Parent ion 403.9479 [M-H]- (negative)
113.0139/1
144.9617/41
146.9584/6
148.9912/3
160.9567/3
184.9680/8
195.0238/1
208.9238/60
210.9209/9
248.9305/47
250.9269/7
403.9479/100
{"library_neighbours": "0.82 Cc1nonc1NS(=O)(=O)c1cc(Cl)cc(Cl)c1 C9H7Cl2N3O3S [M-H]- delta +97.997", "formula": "C14H7Cl2F2N3O3S", "precursor_ion": "C14H6Cl2F2N3O3S-", "smiles": "O=S(=O)(Nc1nnc(-c2ccc(F)c(F)c2)o1)c1cc(Cl)cc(Cl)c1", "instrument": "Bruker timsTOF Pro 2", "collision_energy": "stepped 20/40/60 eV", "ccs": "183.6"}
